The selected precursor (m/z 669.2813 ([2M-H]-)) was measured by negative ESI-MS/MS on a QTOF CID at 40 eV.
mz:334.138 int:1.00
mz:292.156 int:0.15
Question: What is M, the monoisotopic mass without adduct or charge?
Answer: 335.1445
Question: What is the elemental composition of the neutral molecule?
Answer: C17H19F2N3O2
